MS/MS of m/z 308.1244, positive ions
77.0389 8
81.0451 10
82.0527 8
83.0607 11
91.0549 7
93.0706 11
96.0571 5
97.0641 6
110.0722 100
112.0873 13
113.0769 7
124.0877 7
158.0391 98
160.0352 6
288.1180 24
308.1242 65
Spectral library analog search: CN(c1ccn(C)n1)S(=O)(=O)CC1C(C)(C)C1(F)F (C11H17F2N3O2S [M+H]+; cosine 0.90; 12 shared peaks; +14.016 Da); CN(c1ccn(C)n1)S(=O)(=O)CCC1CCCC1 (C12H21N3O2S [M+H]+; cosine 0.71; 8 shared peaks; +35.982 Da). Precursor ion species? [M+H]+. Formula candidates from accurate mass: C12H19F2N3O2S (+1.7 ppm), C15H21N3S2 (-1.8 ppm), C17H22ClNS (+3.2 ppm), C9H17F4N3O4 (+5.2 ppm), C15H18FN3OS (+5.4 ppm); 37 CHNOPSFCl formulas within 10 ppm. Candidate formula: C12H19F2N3O2S. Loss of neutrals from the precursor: FH (hydrogen fluoride) to 288.1180. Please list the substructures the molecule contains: sulfonamide, pyrazole. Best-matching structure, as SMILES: CN(c1ccn(C)n1)S(=O)(=O)CC1CCCCC1(F)F. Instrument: Bruker timsTOF Pro 2. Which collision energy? 20/40/60 eV combined. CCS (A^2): 163.8.
